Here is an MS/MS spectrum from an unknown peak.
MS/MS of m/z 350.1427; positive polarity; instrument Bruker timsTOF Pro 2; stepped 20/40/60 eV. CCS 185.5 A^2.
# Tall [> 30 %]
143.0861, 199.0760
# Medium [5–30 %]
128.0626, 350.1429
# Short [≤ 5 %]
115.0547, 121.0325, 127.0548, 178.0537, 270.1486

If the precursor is [M+H]+, then M = 350.1427 - 1.0073 = 349.1354 Da.
64 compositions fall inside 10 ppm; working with C18H23NO4S (+1.8 ppm; RDBE 8).
Main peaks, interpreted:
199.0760 C13H11O2+, loss of C5H13NO2S
178.0537 C6H12NO3S+, loss of C12H12O
143.0861 C11H11+, loss of C7H13NO4S
128.0626 C10H8+, loss of C8H16NO4S
Here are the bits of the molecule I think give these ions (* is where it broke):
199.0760 *C(=O)c1ccc(-c2ccc(CC)cc2)o1
178.0537 *C(=O)N(C)C(C)CS(C)(=O)=O
The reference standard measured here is 5-(4-ethylphenyl)-N-(1-methanesulfonylpropan-2-yl)-N-methylfuran-2-carboxamide, C18H23NO4S, CCc1ccc(-c2ccc(C(=O)N(C)C(C)CS(C)(=O)=O)o2)cc1.
